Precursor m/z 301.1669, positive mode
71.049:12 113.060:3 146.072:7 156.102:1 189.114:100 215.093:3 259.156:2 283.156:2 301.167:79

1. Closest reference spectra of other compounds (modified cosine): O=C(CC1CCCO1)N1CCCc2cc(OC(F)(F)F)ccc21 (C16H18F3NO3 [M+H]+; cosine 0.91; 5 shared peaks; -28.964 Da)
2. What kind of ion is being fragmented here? [M+H]+
3. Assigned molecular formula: C16H20N4O2
4. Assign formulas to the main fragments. 189.114 C10H13N4+, 146.072 C8H8N3+, 71.049 C4H7O+
5. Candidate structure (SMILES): N#Cc1ccnc(N2CCN(C(=O)CC3CCCO3)CC2)c1
6. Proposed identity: 2-{4-[2-(oxolan-2-yl)acetyl]piperazin-1-yl}pyridine-4-carbonitrile
7. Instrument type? Bruker timsTOF Pro 2
8. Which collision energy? 20 eV
9. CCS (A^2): 176.9
